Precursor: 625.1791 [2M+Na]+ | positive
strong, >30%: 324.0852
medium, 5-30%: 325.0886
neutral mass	301.0959
formula	C11H18F3NO3S
fragments	324.0852 C11H18F3NNaO3S+
instrument	Bruker timsTOF Pro 2
collision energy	40 eV
ccs	229.5
